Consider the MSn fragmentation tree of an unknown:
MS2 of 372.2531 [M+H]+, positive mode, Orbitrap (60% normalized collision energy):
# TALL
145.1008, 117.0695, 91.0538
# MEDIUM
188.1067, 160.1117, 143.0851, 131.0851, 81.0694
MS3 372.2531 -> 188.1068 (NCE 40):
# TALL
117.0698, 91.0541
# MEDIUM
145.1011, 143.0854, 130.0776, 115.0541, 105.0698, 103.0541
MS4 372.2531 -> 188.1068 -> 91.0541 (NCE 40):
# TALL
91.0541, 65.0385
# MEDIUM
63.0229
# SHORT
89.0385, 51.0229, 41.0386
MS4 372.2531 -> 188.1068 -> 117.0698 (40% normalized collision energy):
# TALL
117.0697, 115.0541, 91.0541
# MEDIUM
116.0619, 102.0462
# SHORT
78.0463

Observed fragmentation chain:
C23H34NO3+ -(C11H20O2)-> C12H14NO+ -(C5H7NO)-> C7H7+
C23H34NO3+ -(C11H20O2)-> C12H14NO+ -(C3H5NO)-> C9H9+
- What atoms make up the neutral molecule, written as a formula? C23H33NO3
- Predicted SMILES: C1CC(c2ccccc2)CCN1C(=O)C1CCC(OCC2CCCO2)CC1
